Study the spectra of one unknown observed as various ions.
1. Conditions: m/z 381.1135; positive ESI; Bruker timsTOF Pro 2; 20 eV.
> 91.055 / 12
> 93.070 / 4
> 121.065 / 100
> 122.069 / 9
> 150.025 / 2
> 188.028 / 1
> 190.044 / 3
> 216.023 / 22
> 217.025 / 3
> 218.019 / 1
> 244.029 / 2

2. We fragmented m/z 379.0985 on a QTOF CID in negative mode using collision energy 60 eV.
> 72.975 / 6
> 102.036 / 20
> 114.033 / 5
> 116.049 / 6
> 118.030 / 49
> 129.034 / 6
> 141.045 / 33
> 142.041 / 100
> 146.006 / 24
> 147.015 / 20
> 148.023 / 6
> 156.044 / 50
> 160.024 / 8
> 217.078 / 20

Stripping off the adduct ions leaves 380.1062 from 381.1135 as [M+H]+; 380.1058 from 379.0985 as [M-H]-.
1. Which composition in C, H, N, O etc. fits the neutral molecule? C18H16N6O2S
2. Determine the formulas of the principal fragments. from the [M+H]+ precursor, 121.065 C8H9O+; 93.070 C7H9+; 91.055 C7H7+
3. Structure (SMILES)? COc1ccccc1CNC(=O)CSc1nc2ccccc2c2nnnn12
4. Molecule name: N-[(2-methoxyphenyl)methyl]-2-{[1,2,3,4]tetrazolo[1,5-c]quinazolin-5-ylsulfanyl}acetamide
